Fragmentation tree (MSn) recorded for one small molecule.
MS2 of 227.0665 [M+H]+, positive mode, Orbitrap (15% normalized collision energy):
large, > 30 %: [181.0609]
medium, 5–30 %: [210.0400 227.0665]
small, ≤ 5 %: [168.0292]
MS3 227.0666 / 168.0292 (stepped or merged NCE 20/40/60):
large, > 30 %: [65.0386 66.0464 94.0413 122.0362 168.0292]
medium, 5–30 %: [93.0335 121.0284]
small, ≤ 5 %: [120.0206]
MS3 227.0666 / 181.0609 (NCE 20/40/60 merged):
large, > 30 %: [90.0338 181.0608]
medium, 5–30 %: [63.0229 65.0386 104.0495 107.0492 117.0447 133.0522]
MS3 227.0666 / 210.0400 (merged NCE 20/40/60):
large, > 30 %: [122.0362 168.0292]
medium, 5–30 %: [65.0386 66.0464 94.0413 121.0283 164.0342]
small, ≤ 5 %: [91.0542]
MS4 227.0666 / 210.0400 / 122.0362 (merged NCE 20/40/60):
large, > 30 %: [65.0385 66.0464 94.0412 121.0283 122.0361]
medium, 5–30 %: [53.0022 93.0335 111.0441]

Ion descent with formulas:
C9H11N2O5+, minus C2H5NO gives C7H6NO4+
C9H11N2O5+, minus CH2O2 gives C8H9N2O3+
C9H11N2O5+, minus H3N gives C9H8NO5+, minus C2H2NO3 gives C7H6O2+
Formula: C9H10N2O5
Class: Organic acids and derivatives > Carboxylic acids and derivatives > Amino acids, peptides, and analogues
Smiles: NC(Cc1ccc(O)c([N+](=O)[O-])c1)C(=O)O
Name: 3-Nitro-L-tyrosine
